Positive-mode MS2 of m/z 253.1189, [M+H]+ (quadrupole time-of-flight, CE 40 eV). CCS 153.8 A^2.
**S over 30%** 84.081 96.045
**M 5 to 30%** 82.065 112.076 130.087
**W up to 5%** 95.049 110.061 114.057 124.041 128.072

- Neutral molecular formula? C12H16N2O4
- Top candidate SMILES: Cc1cc(CC(=O)N2CCC(C)(C(=O)O)C2)no1
